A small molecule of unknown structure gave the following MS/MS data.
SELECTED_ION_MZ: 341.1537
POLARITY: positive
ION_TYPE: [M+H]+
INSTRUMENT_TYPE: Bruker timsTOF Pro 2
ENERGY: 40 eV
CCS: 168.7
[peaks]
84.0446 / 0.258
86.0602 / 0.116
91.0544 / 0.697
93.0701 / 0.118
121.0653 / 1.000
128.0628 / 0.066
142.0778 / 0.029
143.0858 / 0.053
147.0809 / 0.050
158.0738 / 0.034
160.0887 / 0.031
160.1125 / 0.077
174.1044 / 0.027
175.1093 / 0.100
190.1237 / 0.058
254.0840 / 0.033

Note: [M+H]+ assumed; M = 341.1537 - 1.0073 = 340.1464 Da.
60 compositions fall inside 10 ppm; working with C16H24N2O4S (+2.2 ppm; RDBE 6).
The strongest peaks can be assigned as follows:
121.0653 C8H9O+, loss of C8H16N2O3S
93.0701 C7H9+, loss of C9H16N2O4S
91.0544 C7H7+, loss of C9H18N2O4S; benzyl/tropylium
86.0602 C4H8NO+, loss of C12H17NO3S
84.0446 C4H6NO+, loss of C12H19NO3S
Annotation: COc1ccccc1CC1CCCN1S(=O)(=O)N1CCOCC1, C16H24N2O4S
